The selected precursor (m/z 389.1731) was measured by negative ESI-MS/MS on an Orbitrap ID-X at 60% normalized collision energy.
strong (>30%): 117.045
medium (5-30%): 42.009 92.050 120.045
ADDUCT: [M-H]-
NEUTRAL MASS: 390.1804
CANDIDATE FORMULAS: C21H22N6O2 (-0.1 ppm), C13H26N8O4S (+1.5 ppm), C18H31FN2O2S2 (-1.9 ppm), C26H24F2O (+2.2 ppm), C11H28FN6O6P (+3.0 ppm); 54 CHNOPSFCl formulas within 5 ppm
FORMULA: C21H22N6O2
FRAGMENTS: 120.045 C7H6NO-; 92.050 C6H6N-
GROUPS: amide, benzene ring, piperidine
SMILES: O=C(NCc1nnnn1-c1ccccc1)C1CCCCN1C(=O)c1ccccc1
NAME: 1-benzoyl-N-[(1-phenyl-1H-1,2,3,4-tetrazol-5-yl)methyl]piperidine-2-carboxamide
